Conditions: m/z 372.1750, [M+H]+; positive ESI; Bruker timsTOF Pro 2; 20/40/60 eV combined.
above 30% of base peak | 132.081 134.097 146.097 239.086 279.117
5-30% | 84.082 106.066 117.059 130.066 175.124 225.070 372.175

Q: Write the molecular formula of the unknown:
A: C20H25N3O2S
Q: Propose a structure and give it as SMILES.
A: c1ccccc1NC1CCCN(S(=O)(=O)N2CCc3ccccc3C2)C1
Q: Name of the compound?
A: N-phenyl-1-(1,2,3,4-tetrahydroisoquinoline-2-sulfonyl)piperidin-3-amine
